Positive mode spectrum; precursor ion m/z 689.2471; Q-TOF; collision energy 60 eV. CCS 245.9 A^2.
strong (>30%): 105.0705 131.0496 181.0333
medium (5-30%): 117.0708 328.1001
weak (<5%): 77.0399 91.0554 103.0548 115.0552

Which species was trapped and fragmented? [2M+H]+
Neutral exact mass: 344.1195
Molecular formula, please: C18H20N2O3S
Assign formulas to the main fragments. 328.1001 C18H18NO3S+, 181.0333 C9H9O2S+, 131.0496 C9H7O+, 117.0708 C9H9+, 105.0705 C8H9+
Report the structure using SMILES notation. NCc1ccc(CC(=O)NC2CS(=O)(=O)Cc3ccccc32)cc1
